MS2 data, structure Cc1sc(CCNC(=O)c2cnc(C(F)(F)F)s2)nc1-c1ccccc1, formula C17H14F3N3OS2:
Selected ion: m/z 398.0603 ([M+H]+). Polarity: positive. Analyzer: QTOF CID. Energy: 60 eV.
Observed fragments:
strong (>30%): 115.055 134.019 149.042 202.069 [C12H12NS+]
medium (5-30%): 105.070 116.062 147.027 148.034
weak (<5%): 91.055 103.055 151.978 [C4HF3NS+] 179.973 [C5HF3NOS+] 186.038 189.061
